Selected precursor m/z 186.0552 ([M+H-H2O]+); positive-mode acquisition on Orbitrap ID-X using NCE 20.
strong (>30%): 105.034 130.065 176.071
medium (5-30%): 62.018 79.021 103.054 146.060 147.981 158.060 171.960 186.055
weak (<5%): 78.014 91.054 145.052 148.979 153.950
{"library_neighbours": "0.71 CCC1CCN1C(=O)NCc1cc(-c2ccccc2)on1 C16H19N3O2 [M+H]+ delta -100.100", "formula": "C11H9NO3", "neutral_losses": "CO (carbon monoxide) to 158.060", "smiles": "Cc1nc(C(=O)O)c(-c2ccccc2)o1"}
